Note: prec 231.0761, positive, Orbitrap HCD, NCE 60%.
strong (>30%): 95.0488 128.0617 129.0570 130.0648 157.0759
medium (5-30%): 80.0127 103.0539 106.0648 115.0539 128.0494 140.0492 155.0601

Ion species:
[M+H]+
Neutral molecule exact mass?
230.0691
So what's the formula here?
C12H10N2O3
Which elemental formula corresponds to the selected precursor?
C12H11N2O3+
Double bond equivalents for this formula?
9
2D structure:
O=C(O)Cn1nc(-c2ccccc2)ccc1=O
